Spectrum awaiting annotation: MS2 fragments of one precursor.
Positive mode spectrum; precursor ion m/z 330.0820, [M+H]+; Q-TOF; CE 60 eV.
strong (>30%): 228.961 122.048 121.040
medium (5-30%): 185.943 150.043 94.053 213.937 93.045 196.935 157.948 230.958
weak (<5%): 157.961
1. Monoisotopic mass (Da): 329.0739
2. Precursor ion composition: C13H21BrN3O2+
3. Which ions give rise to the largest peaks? 228.961 C7H6BrN2O2+, 122.048 C6H6N2O+, 121.040 C6H5N2O+
4. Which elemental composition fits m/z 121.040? C6H5N2O+
5. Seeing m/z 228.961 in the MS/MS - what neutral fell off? C6H15N
6. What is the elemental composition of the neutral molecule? C13H20BrN3O2
7. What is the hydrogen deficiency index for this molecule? 5
8. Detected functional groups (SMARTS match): urea, pyridine, aryl bromide
9. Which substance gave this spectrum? 1-(5-bromo-1-methyl-2-oxo-1,2-dihydropyridin-4-yl)-3,3-dipropylurea
10. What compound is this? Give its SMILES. c1c(Br)c(NC(=O)N(CCC)CCC)cc(=O)n1C
